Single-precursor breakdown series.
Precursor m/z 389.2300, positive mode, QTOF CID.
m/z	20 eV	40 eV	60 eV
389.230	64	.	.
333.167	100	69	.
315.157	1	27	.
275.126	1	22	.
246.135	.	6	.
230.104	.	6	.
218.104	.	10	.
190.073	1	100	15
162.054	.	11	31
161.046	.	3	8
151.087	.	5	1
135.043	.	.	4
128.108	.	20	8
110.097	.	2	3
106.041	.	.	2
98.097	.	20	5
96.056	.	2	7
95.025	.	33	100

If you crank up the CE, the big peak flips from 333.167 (C15H21N6O3+) to 95.025 (C4H3N2O+).
Adduct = [M+H]+
Fragments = 333.167 C15H21N6O3+; 315.157 C15H19N6O2+; 275.126 C12H15N6O2+; 218.104 C10H12N5O+; 190.073 C8H8N5O+; 128.108 C7H14NO+; 98.097 C6H12N+; 95.025 C4H3N2O+
Formula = C19H28N6O3
Smiles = CC1CN(C(=O)Cn2cc(NC(=O)c3cnn(C(C)(C)C)c3)cn2)CC(C)O1
